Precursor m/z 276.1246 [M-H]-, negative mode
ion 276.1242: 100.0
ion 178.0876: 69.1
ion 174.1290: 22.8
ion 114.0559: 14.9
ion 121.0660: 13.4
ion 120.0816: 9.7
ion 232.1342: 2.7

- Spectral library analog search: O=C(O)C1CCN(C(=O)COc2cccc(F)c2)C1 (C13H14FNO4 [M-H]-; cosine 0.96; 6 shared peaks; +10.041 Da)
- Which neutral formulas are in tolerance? C15H19NO4 (+1.7 ppm), C9H20N5O3P (+5.4 ppm), C15H20ClN3 (-9.7 ppm); 15 CHNOPSFCl formulas within 10 ppm
- Neutral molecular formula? C15H19NO4
- SMILES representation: Cc1ccc(OCC(=O)N2CCC(C(=O)O)C2)cc1C
- Instrument: Bruker timsTOF Pro 2
- Energy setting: 20 eV
